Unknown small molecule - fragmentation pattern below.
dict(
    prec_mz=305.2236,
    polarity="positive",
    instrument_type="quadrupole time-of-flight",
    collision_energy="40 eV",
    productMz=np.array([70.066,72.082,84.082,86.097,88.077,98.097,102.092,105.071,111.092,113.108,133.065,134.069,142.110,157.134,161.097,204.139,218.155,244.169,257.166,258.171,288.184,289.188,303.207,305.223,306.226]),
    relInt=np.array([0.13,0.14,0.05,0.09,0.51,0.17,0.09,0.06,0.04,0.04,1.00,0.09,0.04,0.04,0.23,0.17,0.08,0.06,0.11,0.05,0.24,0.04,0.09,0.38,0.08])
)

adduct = [M+H]+
formula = C18H28N2O2
smiles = CC1CN(CCCc2ccc3c(c2)CCO3)CCN1CCO
name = 2-{4-[3-(2,3-dihydro-1-benzofuran-5-yl)propyl]-2-methylpiperazin-1-yl}ethan-1-ol
